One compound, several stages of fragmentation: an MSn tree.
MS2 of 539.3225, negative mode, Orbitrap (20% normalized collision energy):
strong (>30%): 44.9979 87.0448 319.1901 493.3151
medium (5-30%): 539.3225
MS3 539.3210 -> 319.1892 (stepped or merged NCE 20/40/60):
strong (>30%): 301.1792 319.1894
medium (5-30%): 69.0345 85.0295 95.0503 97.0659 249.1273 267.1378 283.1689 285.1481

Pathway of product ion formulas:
C29H47O9- -(C10H20O5)-> C19H27O4-
1. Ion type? [M+HCOO]-
2. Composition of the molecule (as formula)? C28H46O7
3. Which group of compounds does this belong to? Lipids and lipid-like molecules > Steroids and steroid derivatives > Bile acids, alcohols and derivatives
4. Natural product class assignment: Terpenoids; Steroids
5. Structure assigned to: Panuosterone
6. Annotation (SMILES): CC(C)C(C)(O)CC(O)C(C)(O)C1CCC2(O)C3=CC(=O)C4CC(O)C(O)CC4(C)C3CCC12C
